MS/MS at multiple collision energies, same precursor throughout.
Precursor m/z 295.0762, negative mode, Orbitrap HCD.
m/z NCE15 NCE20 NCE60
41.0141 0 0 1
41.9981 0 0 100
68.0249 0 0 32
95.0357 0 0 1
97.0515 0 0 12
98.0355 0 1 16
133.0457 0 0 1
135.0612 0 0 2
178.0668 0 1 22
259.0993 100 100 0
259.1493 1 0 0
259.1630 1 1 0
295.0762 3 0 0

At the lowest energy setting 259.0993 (C13H12FN4O-) is the base peak; at the highest, 41.9981 (CNO-) is.
Adduct: [M+Cl]-
Formula: C13H13FN4O
Smiles: c1cc(C2CC2C(=O)NCc2ncn[nH]2)ccc1F
